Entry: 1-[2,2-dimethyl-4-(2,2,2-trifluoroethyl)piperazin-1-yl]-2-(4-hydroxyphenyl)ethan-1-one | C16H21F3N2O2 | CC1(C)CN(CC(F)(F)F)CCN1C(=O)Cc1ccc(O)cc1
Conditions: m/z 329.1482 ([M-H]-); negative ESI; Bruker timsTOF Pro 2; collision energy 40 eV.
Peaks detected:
#m/z (Th);Relative intensity;Ion
77.041;43;
105.035;100;C7H5O-
106.043;49;C7H6O-
107.050;46;C7H7O-
133.029;7;C8H5O2-
134.037;46;C8H6O2-
309.143;10;C16H19F2N2O2-
329.149;64;C16H20F3N2O2-
Collision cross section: 178.2
